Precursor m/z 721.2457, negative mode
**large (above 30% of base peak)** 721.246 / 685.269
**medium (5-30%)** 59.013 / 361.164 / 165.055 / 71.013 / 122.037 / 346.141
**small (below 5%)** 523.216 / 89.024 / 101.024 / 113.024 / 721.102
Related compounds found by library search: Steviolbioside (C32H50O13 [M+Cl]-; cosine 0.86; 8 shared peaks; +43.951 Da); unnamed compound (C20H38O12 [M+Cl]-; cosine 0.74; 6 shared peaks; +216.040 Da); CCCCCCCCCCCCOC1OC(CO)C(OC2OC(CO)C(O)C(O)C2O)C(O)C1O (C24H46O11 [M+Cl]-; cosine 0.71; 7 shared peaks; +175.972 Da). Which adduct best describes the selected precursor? [M+Cl]-. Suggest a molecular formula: C32H46O16. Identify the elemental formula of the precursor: C32H46ClO16-. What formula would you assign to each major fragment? 685.269 C32H45O16-; 122.037 C7H6O2-; 113.024 C5H5O3-; 101.024 C4H5O3-; 89.024 C3H5O3-; 71.013 C3H3O2-; 59.013 C2H3O2-. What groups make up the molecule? phenol, alcohol, methoxy, glycoside, benzene ring. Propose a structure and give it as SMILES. COc1cc(CC(COC2OC(CO)C(O)C(O)C2O)C(COC2OC(CO)C(O)C(O)C2O)Cc2ccc(O)c(OC)c2)ccc1O. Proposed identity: Secoisolariciresinol diglucoside. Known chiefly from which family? Linaceae. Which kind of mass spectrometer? Orbitrap ID-X. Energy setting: NCE 20/60 merged.
